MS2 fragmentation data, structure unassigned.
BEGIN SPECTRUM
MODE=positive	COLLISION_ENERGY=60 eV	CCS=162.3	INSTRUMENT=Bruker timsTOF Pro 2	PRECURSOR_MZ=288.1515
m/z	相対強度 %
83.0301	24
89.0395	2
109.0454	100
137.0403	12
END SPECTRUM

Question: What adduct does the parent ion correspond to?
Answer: [M+H]+
Question: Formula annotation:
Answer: C16H18FN3O
Question: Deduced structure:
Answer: Cc1ccc(F)cc1C(=O)N1CCCC(n2cccn2)C1
